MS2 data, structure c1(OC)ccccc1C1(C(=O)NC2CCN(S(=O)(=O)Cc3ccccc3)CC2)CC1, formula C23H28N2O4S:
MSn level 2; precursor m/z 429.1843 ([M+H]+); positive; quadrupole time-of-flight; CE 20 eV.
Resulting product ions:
**over 30%** 429.1848 [C23H29N2O4S+]; 175.0759 [C11H11O2+]; 147.0812 [C10H11O+]; 365.2236
**5 to 30%** 91.0551 [C7H7+]; 112.0227 [C5H6NS+]
**up to 5%** 237.1281; 282.1494; 119.0863 [C9H11+]
